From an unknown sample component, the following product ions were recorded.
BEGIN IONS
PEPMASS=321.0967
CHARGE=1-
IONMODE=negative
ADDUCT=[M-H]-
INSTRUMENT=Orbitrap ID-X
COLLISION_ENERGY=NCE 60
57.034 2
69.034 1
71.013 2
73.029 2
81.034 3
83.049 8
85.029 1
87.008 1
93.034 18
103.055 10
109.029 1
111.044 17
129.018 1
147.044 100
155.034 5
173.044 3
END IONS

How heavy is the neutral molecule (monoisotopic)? 322.1053. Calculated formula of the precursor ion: C16H17O7-. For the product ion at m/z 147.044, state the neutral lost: C7H10O5. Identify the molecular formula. C16H18O7. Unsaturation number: 8. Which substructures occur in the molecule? carboxylic acid; ester; alcohol; benzene ring. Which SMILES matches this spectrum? O=C(C=Cc1ccccc1)OC1CC(O)(C(=O)O)CC(O)C1O. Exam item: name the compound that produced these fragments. 5-O-Cinnamoylquinic acid.
